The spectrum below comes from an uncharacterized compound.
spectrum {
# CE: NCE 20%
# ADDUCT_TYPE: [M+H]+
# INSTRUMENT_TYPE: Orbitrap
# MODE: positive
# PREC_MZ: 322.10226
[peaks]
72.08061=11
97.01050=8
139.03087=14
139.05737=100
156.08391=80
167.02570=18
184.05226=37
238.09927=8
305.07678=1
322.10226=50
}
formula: C17H20ClNOS
smiles: CC(C)(CNC(=O)CCc1cccc(Cl)c1)c1ccsc1
